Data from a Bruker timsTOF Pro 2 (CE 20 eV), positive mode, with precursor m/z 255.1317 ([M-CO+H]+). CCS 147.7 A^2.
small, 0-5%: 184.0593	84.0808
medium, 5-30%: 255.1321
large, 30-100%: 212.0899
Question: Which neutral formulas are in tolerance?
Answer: C11H17F3N2O3 (+0.7 ppm), C16H23ClS (-5.5 ppm), C8H18N4O7 (+6.3 ppm), C11H20F2N2O2S (-7.2 ppm), C17H15FN2O (+8.9 ppm); 26 CHNOPSFCl formulas within 10 ppm
Question: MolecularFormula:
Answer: C11H17F3N2O3
Question: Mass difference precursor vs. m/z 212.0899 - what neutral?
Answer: C2H5N
Question: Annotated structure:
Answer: CC1C(=O)NCCCN1C(=O)CCOCC(F)(F)F
